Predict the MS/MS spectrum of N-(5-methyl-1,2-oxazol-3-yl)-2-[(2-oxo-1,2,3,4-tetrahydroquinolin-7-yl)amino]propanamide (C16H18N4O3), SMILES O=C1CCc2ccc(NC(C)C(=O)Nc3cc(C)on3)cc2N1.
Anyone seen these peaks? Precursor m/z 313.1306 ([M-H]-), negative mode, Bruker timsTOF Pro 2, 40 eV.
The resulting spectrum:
82.0174|13%; 96.0332|13%; 97.0410|100%;
161.0711|11%; 171.0552|18%; 186.0680|16%;
187.0873|28%; 198.0676|8%; 200.0828|26%;
241.0855|10%; 242.0937|9%; 257.1045|33%
